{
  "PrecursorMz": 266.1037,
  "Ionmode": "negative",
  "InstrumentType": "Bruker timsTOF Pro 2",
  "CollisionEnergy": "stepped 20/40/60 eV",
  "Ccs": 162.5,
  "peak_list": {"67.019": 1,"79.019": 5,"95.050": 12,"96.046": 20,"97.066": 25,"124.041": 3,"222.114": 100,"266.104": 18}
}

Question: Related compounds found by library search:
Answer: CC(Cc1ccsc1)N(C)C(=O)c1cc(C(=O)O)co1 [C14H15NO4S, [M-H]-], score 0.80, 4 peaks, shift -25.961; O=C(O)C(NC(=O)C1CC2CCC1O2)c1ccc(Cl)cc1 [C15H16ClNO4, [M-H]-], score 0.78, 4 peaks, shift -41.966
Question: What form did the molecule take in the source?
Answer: [M-H]-
Question: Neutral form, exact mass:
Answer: 267.1107
Question: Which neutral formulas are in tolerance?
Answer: C13H17NO5 (+1.1 ppm), C10H18FNO6 (-3.1 ppm), C8H18ClN5O3 (+4.3 ppm), C6H15ClFN9 (-4.9 ppm); 12 CHNOPSFCl formulas within 10 ppm
Question: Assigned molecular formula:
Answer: C13H17NO5
Question: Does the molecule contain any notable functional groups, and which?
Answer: carboxylic acid; amide; alcohol; furan
Question: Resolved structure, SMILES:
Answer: O=C(O)c1occc1CNC(=O)C1(O)CCCCC1
